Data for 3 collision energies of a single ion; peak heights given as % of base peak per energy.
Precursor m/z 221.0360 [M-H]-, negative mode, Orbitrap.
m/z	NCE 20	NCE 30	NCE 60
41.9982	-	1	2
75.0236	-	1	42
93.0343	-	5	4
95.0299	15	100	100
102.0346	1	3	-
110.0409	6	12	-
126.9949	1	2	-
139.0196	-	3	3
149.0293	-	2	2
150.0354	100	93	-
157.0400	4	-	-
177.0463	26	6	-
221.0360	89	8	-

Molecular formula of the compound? C10H7FN2O3
Annotated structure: O=C(O)c1nn(-c2ccccc2F)cc1O
